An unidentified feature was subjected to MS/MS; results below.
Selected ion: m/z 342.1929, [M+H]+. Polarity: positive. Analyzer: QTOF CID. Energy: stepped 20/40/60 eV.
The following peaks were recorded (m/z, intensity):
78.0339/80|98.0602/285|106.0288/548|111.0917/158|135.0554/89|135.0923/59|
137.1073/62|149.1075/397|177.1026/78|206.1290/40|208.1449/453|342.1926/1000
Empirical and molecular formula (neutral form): C18H23N5O2. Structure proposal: Cc1nn(C)c(C)c1C1C(CNCc2ccc(C#N)o2)CC(=O)N1C.
